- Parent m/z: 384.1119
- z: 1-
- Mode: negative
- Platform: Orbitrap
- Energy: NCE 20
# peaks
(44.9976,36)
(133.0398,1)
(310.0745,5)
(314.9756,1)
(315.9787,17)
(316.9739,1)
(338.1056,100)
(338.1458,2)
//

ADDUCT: [M+HCOO]-
NEUTRAL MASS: 339.1138
PRECURSOR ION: C20H19ClN3O3-
FRAGMENTS: 338.1056 C19H17ClN3O-, 310.0745 C17H13ClN3O-
NEUTRAL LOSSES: CH2O2 (formic acid from the adduct) to 338.1056
FORMULA: C19H18ClN3O
RDBE: 12
GROUPS: amide; benzene ring; pyridine; aryl chloride
SMILES: CCn1cc(-c2ccc(Cl)cc2)cc1C(=O)NCc1cccnc1
NAME: 4-(4-CHLOROPHENYL)-1-ETHYL-N-[(PYRIDIN-3-YL)METHYL]-1H-PYRROLE-2-CARBOXAMIDE
